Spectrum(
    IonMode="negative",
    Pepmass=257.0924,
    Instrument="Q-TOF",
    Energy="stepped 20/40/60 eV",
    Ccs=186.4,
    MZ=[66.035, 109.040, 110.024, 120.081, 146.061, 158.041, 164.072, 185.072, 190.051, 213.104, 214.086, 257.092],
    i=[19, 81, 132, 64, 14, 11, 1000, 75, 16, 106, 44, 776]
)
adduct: [M-H]-
neutral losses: CO2 (carbon dioxide) to 213.104
formula: C14H14N2O3
smiles: c1c[nH]c(C(=O)Nc2ccc(CCC(=O)O)cc2)c1
name: 3-[4-(1H-pyrrole-2-amido)phenyl]propanoic acid
